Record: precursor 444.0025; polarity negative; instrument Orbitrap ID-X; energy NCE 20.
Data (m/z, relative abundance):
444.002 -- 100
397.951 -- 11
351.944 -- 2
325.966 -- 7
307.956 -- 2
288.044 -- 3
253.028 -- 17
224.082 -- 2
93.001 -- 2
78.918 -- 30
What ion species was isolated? [M-H]-. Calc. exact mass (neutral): 445.0096. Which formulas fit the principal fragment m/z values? 288.044 C13H10N3O3S-. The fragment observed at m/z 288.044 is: C13H10N3O3S-. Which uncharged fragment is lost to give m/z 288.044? C6H5Br. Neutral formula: C19H16BrN3O3S. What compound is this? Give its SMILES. CCS(=O)(=O)c1ccc(-c2ccc(NC(=O)c3ccccc3Br)cc2)nn1.
